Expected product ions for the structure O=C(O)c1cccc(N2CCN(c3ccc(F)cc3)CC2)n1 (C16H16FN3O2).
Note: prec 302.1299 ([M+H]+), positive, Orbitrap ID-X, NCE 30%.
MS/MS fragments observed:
<119.0603, 3>;<133.0760, 3>;<136.0557, 3>;<138.0713, 4>;<165.0659, 31>;<191.0815, 4>;<229.1137, 6>;<256.1244, 100>;<302.1302, 6>
